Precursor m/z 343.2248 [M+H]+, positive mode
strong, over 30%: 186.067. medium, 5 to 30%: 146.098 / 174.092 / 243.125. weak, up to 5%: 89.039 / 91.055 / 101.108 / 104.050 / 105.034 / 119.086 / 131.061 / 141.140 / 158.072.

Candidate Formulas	C18H26N6O (+2.1 ppm), C10H30N8O3S (+4.0 ppm), C17H30N2O5 (+6.0 ppm), C13H32FN4O3P (-6.1 ppm); 26 CHNOPSFCl formulas within 10 ppm
Formula	C18H26N6O
Fragments	243.125 C13H15N4O+, 186.067 C10H8N3O+, 174.092 C11H12NO+
Smiles	CC(CNC(=O)c1ccc(Cn2cncn2)cc1)N1CCN(C)CC1
Name	N-[2-(4-methylpiperazin-1-yl)propyl]-4-[(1H-1,2,4-triazol-1-yl)methyl]benzamide
Instrument	Bruker timsTOF Pro 2
Collision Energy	40 eV
Ccs	192.0
